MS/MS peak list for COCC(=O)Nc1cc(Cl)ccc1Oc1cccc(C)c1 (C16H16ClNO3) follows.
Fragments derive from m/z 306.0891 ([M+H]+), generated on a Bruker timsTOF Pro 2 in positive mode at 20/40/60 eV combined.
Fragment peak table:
Product m/z height
77.038      4
79.054      3
105.070     28
138.011     3
154.006     6
196.076     6
210.091     19
211.098     20
228.057     6
230.037     6
231.043     5
246.068     100
288.079     3
306.089     8
CCS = 172.0
